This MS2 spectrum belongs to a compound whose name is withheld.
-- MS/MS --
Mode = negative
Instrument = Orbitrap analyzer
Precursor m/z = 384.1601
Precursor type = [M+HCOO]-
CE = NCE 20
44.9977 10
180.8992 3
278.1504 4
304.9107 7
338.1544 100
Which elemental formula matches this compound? C16H25N3O3S. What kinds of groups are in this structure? amide, tertiary amine, thioether. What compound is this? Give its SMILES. Cc1noc(C)c1C(=O)NCC1(N2CCSCC2)CCOCC1.
